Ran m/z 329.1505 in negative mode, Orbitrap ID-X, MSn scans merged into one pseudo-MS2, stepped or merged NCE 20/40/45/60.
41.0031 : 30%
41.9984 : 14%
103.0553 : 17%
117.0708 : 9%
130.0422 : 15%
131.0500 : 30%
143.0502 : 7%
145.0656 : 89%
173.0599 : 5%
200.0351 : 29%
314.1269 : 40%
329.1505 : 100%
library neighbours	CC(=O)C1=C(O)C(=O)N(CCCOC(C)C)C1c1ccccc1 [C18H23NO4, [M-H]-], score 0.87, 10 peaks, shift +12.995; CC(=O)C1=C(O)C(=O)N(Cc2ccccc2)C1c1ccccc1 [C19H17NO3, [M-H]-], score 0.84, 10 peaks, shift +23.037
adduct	[M-H]-
formula	C18H22N2O4
fragments	314.1269 C17H18N2O4-, 200.0351 C11H6NO3-, 145.0656 C10H9O-, 131.0500 C9H7O-, 41.0031 C2HO-
smiles	CC(=O)C1=C(O)C(=O)N(CCN2CCOCC2)C1c1ccccc1
